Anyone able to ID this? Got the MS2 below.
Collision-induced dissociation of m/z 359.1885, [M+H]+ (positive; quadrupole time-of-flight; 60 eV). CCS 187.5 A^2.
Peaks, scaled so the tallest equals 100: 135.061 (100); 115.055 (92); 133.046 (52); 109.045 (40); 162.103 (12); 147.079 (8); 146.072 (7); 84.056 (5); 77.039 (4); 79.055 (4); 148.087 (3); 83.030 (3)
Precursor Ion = C19H24FN4O2+
Diagnostic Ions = 109.045 = fluorobenzyl
Formula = C19H23FN4O2
Rdbe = 10
Groups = amide; alcohol; benzene ring; aryl fluoride
Smiles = Cn1cnnc1C1CC(O)C(CNC(=O)C2(c3cccc(F)c3)CC2)C1
